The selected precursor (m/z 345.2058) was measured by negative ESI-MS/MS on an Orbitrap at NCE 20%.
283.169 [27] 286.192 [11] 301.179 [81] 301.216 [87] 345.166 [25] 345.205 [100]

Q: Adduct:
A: [M-H]-
Q: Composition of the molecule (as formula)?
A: C21H30O4
Q: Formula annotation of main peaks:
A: 301.216 C20H29O2-, 301.179 C19H25O3-, 286.192 C19H26O2-, 283.169 C19H23O2-
Q: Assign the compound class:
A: Lipids and lipid-like molecules > Prenol lipids > Diterpenoids
Q: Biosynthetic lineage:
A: Terpenoids > Diterpenoids
Q: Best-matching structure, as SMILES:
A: COc1c(C(C)C)cc2c(c1O)C1(C(=O)O)CCCC(C)(C)C1CC2
Q: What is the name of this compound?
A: 12-O-Methylcarnosic acid
